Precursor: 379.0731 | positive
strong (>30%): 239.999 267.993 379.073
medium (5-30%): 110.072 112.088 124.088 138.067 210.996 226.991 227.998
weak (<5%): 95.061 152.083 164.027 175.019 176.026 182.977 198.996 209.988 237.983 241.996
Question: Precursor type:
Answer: [M+H]+
Question: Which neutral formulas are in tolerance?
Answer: C17H16Cl2N4O2 (+2.1 ppm), C15H17F2O7P (-5.7 ppm), C11H16ClF4N4O2P (+6.0 ppm), C13H22ClF2O4PS (+6.7 ppm); 184 CHNOPSFCl formulas within 10 ppm
Question: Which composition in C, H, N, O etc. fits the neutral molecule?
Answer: C17H16Cl2N4O2
Question: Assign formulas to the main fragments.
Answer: 267.993 C12H8Cl2NO2+; 239.999 C11H8Cl2NO+; 124.088 C6H10N3+; 112.088 C5H10N3+; 110.072 C5H8N3+
Question: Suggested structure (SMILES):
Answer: Cc1ccc2c(Cl)cc(Cl)c(OCC(=O)Nc3cc(C)nn3C)c2n1
Question: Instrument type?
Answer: Bruker timsTOF Pro 2
Question: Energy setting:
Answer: 20/40/60 eV combined
Question: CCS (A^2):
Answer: 185.3
